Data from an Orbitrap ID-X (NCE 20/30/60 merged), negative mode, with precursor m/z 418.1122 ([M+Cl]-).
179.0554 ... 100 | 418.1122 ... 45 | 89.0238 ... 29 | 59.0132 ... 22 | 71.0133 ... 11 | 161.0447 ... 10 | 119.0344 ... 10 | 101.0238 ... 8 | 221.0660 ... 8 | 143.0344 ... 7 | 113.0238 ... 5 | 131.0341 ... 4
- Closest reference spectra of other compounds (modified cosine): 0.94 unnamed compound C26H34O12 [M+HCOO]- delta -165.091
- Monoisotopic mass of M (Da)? 383.1428
- Top-ranked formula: C14H25NO11
- Diagnostic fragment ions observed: 113.0238 = hexuronic-acid or hexose ring fragment, 59.0132 = acetate or sugar cross-ring ion
- Suggested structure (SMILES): CC(=O)NC1C(O)OC(CO)C(OC2OC(CO)C(O)C(O)C2O)C1O
- Proposed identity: N-acetyllactosamine
